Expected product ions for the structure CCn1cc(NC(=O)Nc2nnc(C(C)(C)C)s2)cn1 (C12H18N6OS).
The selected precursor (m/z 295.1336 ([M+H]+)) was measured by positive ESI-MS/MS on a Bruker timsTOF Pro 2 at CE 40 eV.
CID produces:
m/z 75.0010 / 153; 102.0124 / 588; 110.0350 / 329; 112.0872 / 93; 127.9915 / 220; 138.0665 / 485; 158.0748 / 999; 184.0545 / 335
Ion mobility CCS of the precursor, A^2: 175.3
